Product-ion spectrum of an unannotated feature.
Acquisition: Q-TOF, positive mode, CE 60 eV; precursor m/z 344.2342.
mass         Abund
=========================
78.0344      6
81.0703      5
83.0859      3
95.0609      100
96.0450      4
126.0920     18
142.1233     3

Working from [M+H]+: M = 344.2342 - 1.0073 = 343.2269 Da.
Tolerance 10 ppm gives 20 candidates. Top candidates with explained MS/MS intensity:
C17H30FN3O3 -0.6 ppm, 100%
C18H34NO3P -2.1 ppm, 100%
C20H29N3O2 +2.8 ppm, 100%
Tie-break: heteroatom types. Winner C20H29N3O2 (+2.8 ppm, RDBE 8); runner-up C17H30FN3O3 needs more element kinds.
Top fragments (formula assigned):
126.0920 C7H12NO+, loss of C13H18N2O
96.0450 C5H6NO+, loss of C15H24N2O
95.0609 C5H7N2+, loss of C15H23NO2
81.0703 C6H9+, loss of C14H21N3O2
78.0344 C5H4N+, loss of C15H26N2O2
Possible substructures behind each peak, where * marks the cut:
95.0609 *Nc1ccncc1
81.0703 *C1CCCCC1
78.0344 *c1ccncc1
It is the C20H29N3O2 compound drawn as O=C(CC1CCCCC1)NC1CCC(C(=O)Nc2ccncc2)CC1.
